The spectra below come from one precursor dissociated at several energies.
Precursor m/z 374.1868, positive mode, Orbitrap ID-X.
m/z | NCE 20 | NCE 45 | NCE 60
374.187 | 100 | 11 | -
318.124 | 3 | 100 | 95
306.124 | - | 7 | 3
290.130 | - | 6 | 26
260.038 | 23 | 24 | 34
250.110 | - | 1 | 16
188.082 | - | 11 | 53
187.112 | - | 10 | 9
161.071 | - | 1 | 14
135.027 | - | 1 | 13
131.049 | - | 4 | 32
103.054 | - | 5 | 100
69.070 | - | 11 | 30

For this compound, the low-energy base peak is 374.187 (C23H24N3O2+) and the high-energy base peak is 103.054 (C8H7+).
Adduct: [M+H]+
Fragments: 318.124 C19H16N3O2+; 290.130 C18H16N3O+; 250.110 C16H14N2O+; 131.049 C9H7O+; 103.054 C8H7+; 69.070 C5H9+
Formula: C23H23N3O2
Smiles: COc1ccc(-n2nc(-c3ccc4c(c3)CCC(C)(C)O4)cc2CC#N)cc1
